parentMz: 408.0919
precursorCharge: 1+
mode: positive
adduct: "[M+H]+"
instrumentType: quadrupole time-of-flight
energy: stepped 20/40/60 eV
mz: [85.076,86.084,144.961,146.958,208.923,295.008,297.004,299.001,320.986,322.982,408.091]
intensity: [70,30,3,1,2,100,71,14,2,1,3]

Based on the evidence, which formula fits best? C16H23Cl2N3O3S. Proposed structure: CCC(CC)NC(=O)N1CCN(S(=O)(=O)c2cc(Cl)ccc2Cl)CC1.
